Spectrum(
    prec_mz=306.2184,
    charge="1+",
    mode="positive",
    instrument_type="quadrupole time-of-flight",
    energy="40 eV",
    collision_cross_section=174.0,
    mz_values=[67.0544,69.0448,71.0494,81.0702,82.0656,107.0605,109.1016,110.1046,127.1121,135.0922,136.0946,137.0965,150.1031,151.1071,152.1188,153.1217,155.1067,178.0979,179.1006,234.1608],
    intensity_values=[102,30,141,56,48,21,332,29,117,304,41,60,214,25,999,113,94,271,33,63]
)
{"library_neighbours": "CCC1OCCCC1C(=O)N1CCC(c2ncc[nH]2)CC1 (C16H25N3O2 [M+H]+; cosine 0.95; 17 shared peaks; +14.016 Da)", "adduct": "[M+H]+", "formula": "C17H27N3O2", "fragments": "178.0979 C9H12N3O+; 152.1188 C8H14N3+; 150.1031 C8H12N3+; 135.0922 C8H11N2+; 109.1016 C8H13+", "smiles": "CC(C)C1OCCCC1C(=O)N1CCC(c2ncc[nH]2)CC1"}
